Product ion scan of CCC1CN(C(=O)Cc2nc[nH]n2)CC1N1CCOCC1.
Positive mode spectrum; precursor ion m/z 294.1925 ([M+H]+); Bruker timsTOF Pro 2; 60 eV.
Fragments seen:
S (above 30% of base peak): 82.0404 [C3H4N3+] 98.0970 [C6H12N+] 100.0764 [C5H10NO+] 110.0354 [C4H4N3O+] | M (5-30%): 79.0543 [C6H7+] 81.0706 [C6H9+] 86.0604 [C4H8NO+] 88.0760 [C4H10NO+] 112.0761 [C6H10NO+] 126.0919 [C7H12NO+] 128.0948 129.1025 [C6H13N2O+]
CCS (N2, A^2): 163.5
